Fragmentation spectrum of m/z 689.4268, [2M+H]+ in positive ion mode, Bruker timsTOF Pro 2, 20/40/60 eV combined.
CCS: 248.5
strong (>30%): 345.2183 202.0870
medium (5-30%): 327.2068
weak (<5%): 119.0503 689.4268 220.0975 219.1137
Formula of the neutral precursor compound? C20H28N2O3
Note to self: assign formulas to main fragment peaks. 345.2183 C20H29N2O3+; 327.2068 C20H27N2O2+; 202.0870 C12H12NO2+; 119.0503 C8H7O+
Hydrogen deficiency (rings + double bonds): 8
Give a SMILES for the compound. O=C(NCC1CCCC(CO)C1)c1cccc(CN2CCCC2=O)c1
